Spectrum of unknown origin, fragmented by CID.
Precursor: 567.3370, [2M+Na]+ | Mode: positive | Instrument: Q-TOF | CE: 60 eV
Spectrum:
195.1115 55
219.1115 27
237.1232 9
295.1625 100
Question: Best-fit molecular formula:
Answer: C13H24N2O4
Question: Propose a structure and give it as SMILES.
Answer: CNC(=O)C1(COC)CCCN1C(=O)CC(C)(C)O
